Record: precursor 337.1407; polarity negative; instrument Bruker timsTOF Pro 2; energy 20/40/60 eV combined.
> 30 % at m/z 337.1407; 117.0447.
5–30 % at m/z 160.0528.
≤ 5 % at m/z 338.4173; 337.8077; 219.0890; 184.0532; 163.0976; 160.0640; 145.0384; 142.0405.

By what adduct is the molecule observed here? [M-H]-. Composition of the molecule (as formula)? C17H18N6O2. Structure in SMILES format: Cc1cc(N2CCC(NC(=O)c3n[nH]c4ccccc34)C2=O)n(C)n1.
